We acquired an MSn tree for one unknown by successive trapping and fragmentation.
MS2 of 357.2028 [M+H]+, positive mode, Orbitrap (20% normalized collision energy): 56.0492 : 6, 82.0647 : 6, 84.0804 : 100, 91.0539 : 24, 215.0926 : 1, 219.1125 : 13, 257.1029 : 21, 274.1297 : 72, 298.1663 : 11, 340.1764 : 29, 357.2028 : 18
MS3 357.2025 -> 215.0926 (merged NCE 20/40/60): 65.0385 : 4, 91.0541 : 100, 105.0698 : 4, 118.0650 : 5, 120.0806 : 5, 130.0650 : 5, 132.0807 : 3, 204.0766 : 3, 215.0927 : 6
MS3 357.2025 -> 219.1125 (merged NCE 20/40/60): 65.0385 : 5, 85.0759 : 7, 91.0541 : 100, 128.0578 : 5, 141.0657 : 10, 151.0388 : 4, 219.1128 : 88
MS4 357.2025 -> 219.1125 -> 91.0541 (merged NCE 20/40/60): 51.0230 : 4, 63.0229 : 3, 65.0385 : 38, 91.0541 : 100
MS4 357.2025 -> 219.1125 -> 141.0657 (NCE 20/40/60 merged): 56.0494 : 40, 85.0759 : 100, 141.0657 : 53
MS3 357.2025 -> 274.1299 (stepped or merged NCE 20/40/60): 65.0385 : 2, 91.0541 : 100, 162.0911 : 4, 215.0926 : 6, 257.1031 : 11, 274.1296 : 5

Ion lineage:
C18H25N6O2+ -(C7H14N2O)-> C11H11N4O+
C18H25N6O2+ -(C5H9N)-> C13H16N5O2+
Question: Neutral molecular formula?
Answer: C18H24N6O2
Question: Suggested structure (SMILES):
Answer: NC(=O)CCN(Cc1ccccc1)C(=O)c1cn(C2CCNCC2)nn1
Question: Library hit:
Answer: 3-{N-benzyl-1-[1-(piperidin-4-yl)-1H-1,2,3-triazol-4-yl]formamido}propanamide
